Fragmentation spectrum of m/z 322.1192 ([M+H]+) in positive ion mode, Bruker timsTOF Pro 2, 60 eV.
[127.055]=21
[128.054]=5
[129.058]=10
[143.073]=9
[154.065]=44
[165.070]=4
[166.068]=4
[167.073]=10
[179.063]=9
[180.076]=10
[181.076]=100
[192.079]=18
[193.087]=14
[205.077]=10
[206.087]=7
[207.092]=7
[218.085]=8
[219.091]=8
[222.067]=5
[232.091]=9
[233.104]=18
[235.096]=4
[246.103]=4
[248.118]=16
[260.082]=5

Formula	C18H15N3O3
Fragments	248.118 C16H14N3+, 154.065 C11H8N+, 129.058 C9H7N+
Smiles	c12ccncc1ccc(C=Cc1nc(C)c(CC(=O)O)c(=O)[nH]1)c2
